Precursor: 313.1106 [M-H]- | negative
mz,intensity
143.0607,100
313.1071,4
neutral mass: 314.1179
candidate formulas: C16H15FN4O2 (-0.1 ppm), C9H15FN10S (-2.3 ppm), C12H24Cl2N2O3 (+4.7 ppm); 23 CHNOPSFCl formulas within 5 ppm
formula: C16H15FN4O2
groups: amide, lactam, pyridine, aryl fluoride
name: 5-fluoro-N-{[5-(2-oxopyrrolidin-1-yl)pyridin-3-yl]methyl}pyridine-3-carboxamide
smiles: O=C(NCc1cncc(N2CCCC2=O)c1)c1cncc(F)c1
instrument: Orbitrap ID-X
collision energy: NCE 15%
